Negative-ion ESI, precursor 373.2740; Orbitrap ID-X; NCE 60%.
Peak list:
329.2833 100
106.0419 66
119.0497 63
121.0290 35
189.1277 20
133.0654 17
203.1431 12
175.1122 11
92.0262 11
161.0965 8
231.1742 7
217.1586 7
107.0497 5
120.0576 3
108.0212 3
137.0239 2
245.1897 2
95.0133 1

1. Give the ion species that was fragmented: [M-H]-
2. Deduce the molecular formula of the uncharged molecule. C24H38O3
3. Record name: Ginkgolic acid C17:1
4. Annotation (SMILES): CCCCCCC=CCCCCCCCCCc1cccc(O)c1C(=O)O
